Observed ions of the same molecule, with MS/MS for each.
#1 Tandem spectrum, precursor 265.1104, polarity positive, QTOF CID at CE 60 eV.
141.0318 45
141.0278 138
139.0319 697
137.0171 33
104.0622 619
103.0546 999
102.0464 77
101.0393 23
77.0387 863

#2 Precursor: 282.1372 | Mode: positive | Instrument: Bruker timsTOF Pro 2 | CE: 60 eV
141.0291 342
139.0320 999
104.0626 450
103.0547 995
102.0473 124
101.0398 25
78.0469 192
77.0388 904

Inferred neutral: 281.1297 from 265.1104 as [M+H-NH3]+; 281.1299 from 282.1372 as [M+H]+
Q: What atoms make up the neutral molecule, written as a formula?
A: C14H20ClN3O
Q: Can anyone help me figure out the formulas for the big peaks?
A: from the [M+H]+ precursor, 139.0320 C8H8Cl+; 104.0626 C8H8+; 103.0547 C8H7+; 78.0469 C6H6+; 77.0388 C6H5+
Q: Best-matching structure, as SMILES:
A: Cc1cc(CNC2CCN(C(N)=O)CC2)ccc1Cl
Q: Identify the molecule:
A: 4-{[(4-chloro-3-methylphenyl)methyl]amino}piperidine-1-carboxamide
